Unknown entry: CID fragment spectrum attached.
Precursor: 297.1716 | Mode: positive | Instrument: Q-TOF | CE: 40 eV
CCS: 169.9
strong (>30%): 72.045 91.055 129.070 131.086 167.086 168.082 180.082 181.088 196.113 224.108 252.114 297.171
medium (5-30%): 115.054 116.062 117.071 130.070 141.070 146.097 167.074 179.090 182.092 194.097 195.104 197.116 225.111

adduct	[M+H]+
precursor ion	C17H21N4O+
fragments	252.114 C15H14N3O+; 131.086 C10H11+; 91.055 C7H7+
neutral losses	C2H7N (dimethylamine or ethylamine) to 252.114
formula	C17H20N4O
rdbe	10
smiles	CN(C)C(=O)c1ccc(N2CCc3ccccc3CC2)nn1
